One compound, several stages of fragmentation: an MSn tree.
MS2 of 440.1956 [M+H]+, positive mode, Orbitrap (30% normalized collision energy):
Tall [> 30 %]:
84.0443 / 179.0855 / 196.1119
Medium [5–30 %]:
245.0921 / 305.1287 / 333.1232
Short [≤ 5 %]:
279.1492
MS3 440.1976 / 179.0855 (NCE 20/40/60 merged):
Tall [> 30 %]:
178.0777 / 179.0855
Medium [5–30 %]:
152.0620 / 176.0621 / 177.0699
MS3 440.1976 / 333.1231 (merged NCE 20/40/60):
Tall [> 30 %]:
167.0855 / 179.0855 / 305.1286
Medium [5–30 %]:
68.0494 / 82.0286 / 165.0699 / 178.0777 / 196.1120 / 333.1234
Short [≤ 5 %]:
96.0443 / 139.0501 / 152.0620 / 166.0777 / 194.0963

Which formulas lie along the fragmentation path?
C27H26N3O3+, minus C13H15N3O3 gives C14H11+
C27H26N3O3+, minus C7H9N gives C20H17N2O3+
- Formula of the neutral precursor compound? C27H25N3O3
- Tentative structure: Cc1cccc(N2C(=O)NC(CCC(=O)N3Cc4ccccc4-c4ccccc4C3)C2=O)c1
